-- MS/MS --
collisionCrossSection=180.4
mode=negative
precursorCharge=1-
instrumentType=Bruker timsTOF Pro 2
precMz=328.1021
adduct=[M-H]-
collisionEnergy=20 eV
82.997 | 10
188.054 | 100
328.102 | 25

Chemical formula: C18H19NO3S
Major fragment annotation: 188.054 C11H10NS-; 82.997 C4H3S-
So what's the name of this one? rac-(1R,3S)-3-{phenyl[(thiophen-3-yl)methyl]carbamoyl}cyclopentane-1-carboxylic acid
Proposed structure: O=C(O)C1CCC(C(=O)N(Cc2ccsc2)c2ccccc2)C1
